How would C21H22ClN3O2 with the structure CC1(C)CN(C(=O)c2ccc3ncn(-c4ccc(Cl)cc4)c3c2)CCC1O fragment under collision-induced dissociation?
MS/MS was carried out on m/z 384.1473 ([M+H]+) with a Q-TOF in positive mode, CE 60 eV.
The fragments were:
Large, >30%: 284.0591 [C15H11ClN3O+]	255.0352	229.0529 [C13H10ClN2+]	228.0456	227.0383 [C13H8ClN2+]. Medium, 5-30%: 384.1484 [C21H23ClN3O2+]	352.1225 [C20H19ClN3O+]	298.0749 [C16H13ClN3O+]	257.0485 [C14H10ClN2O+]	242.0609	200.0268	194.0847 [C13H10N2+]	193.0763 [C13H9N2+]	192.0689 [C13H8N2+]	92.0501 [C6H6N+]. Small, <5%: 221.0719.
Collision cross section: 200.8
